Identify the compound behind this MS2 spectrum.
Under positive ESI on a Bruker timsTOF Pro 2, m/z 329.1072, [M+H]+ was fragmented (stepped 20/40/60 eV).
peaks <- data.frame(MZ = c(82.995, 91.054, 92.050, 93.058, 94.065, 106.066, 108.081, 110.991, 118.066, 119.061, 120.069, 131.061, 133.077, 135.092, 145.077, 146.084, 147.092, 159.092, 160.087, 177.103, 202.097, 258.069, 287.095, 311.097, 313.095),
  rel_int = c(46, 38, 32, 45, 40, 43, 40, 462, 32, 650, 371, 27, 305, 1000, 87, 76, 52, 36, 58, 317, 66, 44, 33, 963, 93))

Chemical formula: C16H16N4O2S
Library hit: N-methyl-N-[2-({[5-(thiophen-3-yl)-1,2,4-oxadiazol-3-yl]methyl}amino)phenyl]acetamide
Can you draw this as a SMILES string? CC(=O)N(C)c1ccccc1NCc1noc(-c2ccsc2)n1
